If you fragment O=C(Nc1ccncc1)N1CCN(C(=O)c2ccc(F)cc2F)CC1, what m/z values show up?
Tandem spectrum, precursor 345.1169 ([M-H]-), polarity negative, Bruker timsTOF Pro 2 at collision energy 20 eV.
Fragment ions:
high, above 30% of base peak: 225.085 [C11H11F2N2O-], 345.118 [C17H15F2N4O2-] | mid, 5-30%: 111.057 [C5H7N2O-], 113.021 [C6H3F2-] | low, below 5%: 93.046 [C5H5N2-], 205.078 [C11H10FN2O-]
Collision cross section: 184.4
